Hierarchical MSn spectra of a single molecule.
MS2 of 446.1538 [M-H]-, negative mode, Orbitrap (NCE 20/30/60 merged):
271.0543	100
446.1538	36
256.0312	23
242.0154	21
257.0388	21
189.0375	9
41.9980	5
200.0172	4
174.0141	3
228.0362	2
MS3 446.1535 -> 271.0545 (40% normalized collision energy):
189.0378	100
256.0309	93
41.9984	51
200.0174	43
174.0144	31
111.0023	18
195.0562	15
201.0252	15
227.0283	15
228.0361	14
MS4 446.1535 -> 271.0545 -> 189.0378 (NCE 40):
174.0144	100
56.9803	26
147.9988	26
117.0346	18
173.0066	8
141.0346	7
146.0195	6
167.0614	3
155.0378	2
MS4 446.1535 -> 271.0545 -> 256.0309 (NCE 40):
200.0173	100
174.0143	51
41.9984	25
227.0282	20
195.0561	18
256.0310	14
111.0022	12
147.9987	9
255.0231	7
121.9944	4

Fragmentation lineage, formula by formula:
C25H24N3O3S- -(C11H13NO)-> C14H11N2O2S- -(CH3)-> C13H8N2O2S-
Formula: C25H25N3O3S
Smiles: CCc1cccc(CC)c1NC(=O)Cn1cnc2scc(-c3ccc(OC)cc3)c2c1=O
